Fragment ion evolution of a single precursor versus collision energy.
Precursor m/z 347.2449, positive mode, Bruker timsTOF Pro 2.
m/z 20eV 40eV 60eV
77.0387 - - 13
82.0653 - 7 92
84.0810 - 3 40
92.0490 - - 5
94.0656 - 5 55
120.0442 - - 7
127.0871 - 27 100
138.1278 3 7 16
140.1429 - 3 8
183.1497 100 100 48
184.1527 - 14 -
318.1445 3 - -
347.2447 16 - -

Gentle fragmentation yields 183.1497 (C10H19N2O+) as the main ion, while stronger fragmentation makes 127.0871 (C6H11N2O+) the main ion.
1. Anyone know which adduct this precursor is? [M+H]+
2. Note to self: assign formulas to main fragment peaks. 183.1497 C10H19N2O+; 138.1278 C9H16N+; 127.0871 C6H11N2O+; 94.0656 C6H8N+; 84.0810 C5H10N+; 82.0653 C5H8N+; 77.0387 C6H5+
3. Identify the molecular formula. C19H30N4O2
4. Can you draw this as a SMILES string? CC(C)CN1CCC(CNC(=O)NCCC(=O)Nc2ccccc2)C1
